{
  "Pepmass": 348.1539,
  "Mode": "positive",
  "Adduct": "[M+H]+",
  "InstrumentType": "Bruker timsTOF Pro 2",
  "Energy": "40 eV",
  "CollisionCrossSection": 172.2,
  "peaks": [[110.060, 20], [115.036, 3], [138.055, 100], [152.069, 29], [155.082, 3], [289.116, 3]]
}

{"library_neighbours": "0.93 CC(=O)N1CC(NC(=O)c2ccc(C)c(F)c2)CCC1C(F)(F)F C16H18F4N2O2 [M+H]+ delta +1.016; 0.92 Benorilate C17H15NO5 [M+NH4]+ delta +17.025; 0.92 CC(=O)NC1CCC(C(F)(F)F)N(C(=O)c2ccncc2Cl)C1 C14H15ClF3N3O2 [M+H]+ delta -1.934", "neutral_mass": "347.1457", "formula": "C15H20F3N3O3", "name": "N-[1-(2-propyl-1,3-oxazole-4-carbonyl)-6-(trifluoromethyl)piperidin-3-yl]acetamide", "smiles": "CCCc1nc(C(=O)N2CC(NC(C)=O)CCC2C(F)(F)F)co1"}
